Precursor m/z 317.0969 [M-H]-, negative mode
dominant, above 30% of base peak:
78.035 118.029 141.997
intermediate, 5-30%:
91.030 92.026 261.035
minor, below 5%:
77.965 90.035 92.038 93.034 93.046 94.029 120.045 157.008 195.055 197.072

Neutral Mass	318.1038
Candidate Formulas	C16H18N2O3S (+1.1 ppm), C10H24Cl2N4OS (-1.9 ppm), C21H15FO2 (-4.5 ppm); 63 CHNOPSFCl formulas within 10 ppm
Formula	C16H18N2O3S
Fragments	261.035 C12H9N2O3S-; 141.997 C5H4NO2S-; 92.026 C6H4O-; 78.035 C5H4N-
Smiles	COc1ccc(C(NS(=O)(=O)c2cccnc2)C2CC2)cc1
Name	N-[cyclopropyl(4-methoxyphenyl)methyl]pyridine-3-sulfonamide
Instrument	Bruker timsTOF Pro 2
Collision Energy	60 eV
Ccs	172.5
